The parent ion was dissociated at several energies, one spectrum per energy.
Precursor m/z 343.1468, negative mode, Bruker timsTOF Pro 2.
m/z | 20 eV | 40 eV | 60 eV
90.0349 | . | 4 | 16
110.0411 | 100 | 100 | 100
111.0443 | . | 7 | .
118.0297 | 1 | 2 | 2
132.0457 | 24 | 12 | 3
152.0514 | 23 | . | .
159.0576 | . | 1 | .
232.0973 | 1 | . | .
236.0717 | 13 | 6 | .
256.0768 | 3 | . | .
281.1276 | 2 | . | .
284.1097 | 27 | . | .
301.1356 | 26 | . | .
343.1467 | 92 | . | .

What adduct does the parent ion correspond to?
[M-H]-
What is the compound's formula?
C19H21FN2O3
Tentative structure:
CCOc1ccccc1C(CC(=O)Nc1ccccc1F)NC(C)=O
